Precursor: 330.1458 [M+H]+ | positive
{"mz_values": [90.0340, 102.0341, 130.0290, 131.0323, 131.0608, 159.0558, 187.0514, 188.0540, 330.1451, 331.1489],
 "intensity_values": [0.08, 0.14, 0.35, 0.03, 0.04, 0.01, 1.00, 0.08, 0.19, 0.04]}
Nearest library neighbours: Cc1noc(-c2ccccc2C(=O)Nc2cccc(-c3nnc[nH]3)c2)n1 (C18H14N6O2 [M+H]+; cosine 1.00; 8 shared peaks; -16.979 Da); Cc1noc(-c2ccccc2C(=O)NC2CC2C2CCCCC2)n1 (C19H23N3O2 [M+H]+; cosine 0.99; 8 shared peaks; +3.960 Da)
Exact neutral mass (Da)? 329.1376
What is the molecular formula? C17H19N3O4
What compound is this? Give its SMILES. Cc1noc(-c2ccccc2C(=O)NCC2OC(=O)CC2(C)C)n1
Instrument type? Bruker timsTOF Pro 2
Which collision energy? 20/40/60 eV combined
